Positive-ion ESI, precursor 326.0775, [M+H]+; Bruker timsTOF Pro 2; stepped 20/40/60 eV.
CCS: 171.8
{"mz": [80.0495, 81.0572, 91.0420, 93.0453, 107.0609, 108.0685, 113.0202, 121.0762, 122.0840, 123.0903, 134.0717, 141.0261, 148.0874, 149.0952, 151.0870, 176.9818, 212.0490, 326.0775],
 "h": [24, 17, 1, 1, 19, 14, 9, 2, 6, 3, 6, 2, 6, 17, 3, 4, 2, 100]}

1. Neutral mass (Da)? 325.0697
2. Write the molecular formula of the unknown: C14H13F2N3O2S
3. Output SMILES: Cc1nc(NS(=O)(=O)c2cc(F)ccc2F)cc(C2CC2)n1
4. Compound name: N-(6-cyclopropyl-2-methylpyrimidin-4-yl)-2,5-difluorobenzene-1-sulfonamide
